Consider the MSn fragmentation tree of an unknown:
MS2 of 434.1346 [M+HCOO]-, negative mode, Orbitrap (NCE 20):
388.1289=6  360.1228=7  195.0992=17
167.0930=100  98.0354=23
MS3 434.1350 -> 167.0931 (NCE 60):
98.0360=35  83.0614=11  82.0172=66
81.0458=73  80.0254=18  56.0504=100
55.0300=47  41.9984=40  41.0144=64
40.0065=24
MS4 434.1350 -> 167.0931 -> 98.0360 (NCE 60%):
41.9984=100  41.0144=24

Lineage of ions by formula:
C18H21ClN7O4- -(C11H10ClN3O3)-> C7H11N4O-
formula: C17H20ClN7O2
smiles: O=C(Cn1cnnn1)N1CCN(C(=O)NC2CCc3c(Cl)cccc32)CC1
